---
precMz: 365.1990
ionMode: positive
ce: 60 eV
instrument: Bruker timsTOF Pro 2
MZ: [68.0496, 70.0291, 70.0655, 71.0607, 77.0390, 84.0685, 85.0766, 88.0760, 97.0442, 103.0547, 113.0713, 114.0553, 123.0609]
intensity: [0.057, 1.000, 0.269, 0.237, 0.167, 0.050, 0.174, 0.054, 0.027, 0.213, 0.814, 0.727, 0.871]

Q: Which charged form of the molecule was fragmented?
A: [M+H]+
Q: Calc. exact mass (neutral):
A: 364.1911
Q: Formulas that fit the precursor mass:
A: C18H25FN4O3 (+1.8 ppm), C16H30FN2O4P (-2.7 ppm), C13H25F5N4O2 (+5.4 ppm), C16H24F4N4O (+8.5 ppm); 47 CHNOPSFCl formulas within 10 ppm
Q: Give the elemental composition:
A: C18H25FN4O3
Q: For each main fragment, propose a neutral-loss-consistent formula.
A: 123.0609 C8H8F+; 114.0553 C5H8NO2+; 113.0713 C5H9N2O+; 103.0547 C8H7+; 85.0766 C4H9N2+; 71.0607 C3H7N2+; 70.0655 C4H8N+; 70.0291 C3H4NO+
Q: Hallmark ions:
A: 77.0390 = phenyl
Q: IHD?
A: 8
Q: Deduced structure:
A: Cc1ccc(CNC(=O)N2CCN(C(=O)N3CCOCC3)CC2)cc1F
